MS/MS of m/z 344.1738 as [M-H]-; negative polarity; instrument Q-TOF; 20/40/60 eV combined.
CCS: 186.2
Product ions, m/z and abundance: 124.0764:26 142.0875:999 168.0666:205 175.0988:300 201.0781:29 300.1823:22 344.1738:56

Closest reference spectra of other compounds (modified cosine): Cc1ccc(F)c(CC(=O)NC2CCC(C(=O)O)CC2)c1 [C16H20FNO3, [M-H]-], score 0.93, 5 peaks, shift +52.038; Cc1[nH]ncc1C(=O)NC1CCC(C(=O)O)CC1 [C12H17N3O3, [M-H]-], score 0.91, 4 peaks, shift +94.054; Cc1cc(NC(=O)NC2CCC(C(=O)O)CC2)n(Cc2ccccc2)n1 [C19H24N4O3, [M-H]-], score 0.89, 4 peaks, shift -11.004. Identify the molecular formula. C17H23N5O3. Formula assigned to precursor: C17H22N5O3-. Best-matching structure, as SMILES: CC(C)c1nnc2ccc(NC(=O)NC3CCC(C(=O)O)CC3)cn12.
